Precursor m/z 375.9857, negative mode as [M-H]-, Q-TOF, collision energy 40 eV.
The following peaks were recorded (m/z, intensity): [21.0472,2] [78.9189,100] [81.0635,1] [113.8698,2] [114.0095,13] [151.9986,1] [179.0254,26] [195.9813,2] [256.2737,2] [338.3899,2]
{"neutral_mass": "376.9933", "formula": "C13H16BrNO5S", "rdbe": "6", "smiles": "COc1ccc(S(=O)(=O)N2CCCCC2C(=O)O)c(Br)c1", "name": "1-(2-bromo-4-methoxybenzenesulfonyl)piperidine-2-carboxylic acid"}
